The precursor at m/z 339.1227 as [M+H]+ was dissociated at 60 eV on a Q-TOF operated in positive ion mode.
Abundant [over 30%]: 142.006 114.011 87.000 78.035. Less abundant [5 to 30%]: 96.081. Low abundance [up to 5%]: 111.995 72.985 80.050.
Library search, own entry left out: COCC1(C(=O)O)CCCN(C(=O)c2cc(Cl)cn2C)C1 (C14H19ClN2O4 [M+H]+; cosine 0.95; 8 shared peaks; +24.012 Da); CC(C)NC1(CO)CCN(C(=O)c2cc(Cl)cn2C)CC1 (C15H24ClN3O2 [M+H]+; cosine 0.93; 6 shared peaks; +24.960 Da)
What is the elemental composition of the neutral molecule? C15H19ClN4O3
MS2 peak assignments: 142.006 C6H5ClNO+, 114.011 C5H5ClN+, 78.035 C5H4N+
Product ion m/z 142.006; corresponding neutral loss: C9H15N3O2
Annotated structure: Cc1noc(CC2(O)CCCN(C(=O)c3cc(Cl)cn3C)C2)n1
